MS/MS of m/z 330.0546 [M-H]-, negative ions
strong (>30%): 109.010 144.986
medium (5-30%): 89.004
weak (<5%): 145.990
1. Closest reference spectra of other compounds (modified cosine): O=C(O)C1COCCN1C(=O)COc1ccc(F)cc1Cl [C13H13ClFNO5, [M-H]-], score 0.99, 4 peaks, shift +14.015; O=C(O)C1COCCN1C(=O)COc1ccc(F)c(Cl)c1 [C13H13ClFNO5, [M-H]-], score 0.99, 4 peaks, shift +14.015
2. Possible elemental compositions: C14H15ClFNO5 (-1.2 ppm), C9H12F3N3O7 (-2.6 ppm), C10H16F3N3O2S2 (-5.2 ppm), C18H9N3O4 (+7.8 ppm); 81 CHNOPSFCl formulas within 10 ppm
3. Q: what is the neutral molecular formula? C14H15ClFNO5
4. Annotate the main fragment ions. 144.986 C6H3ClFO-, 109.010 C6H2FO-, 89.004 C6HO-
5. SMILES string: O=C(O)C1CN(C(=O)CCOc2ccc(F)cc2Cl)CCO1
6. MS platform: Bruker timsTOF Pro 2
7. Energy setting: 60 eV
8. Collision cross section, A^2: 170.6
